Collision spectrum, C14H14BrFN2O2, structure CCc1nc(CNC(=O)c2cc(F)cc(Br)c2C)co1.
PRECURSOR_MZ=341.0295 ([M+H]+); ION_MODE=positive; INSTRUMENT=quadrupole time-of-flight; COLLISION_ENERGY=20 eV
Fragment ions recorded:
82.0664 10 C5H8N+
109.0771 11
110.0608 52
214.9510 100 C8H5BrFO+
285.9893 2
341.0306 38 C14H15BrFN2O2+
